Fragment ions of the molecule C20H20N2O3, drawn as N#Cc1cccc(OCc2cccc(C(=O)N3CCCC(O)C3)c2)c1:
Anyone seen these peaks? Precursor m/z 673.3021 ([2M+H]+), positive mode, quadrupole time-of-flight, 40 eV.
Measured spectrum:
peaks <- data.frame(peak_mz = c(84.081, 236.072, 319.144, 337.155),
  intensity = c(3, 33, 22, 100))
Ion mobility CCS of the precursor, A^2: 249.8
